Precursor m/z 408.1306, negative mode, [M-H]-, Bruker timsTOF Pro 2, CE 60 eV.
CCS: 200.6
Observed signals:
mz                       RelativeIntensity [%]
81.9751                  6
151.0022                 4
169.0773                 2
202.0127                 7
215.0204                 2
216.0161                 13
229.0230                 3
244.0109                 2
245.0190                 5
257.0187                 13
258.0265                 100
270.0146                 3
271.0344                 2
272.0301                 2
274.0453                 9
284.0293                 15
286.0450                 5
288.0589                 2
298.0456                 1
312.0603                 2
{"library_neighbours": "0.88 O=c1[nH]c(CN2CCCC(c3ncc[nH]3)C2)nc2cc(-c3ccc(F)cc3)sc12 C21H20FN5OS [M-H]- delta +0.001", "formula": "C21H20FN5OS", "fragments": "274.0453 C13H9FN3OS-, 257.0187 C13H6FN2OS-, 216.0161 C11H5FN2S-", "rdbe": "14", "smiles": "O=c1[nH]c(CN2CCCC(c3ccn[nH]3)C2)nc2cc(-c3ccc(F)cc3)sc12"}
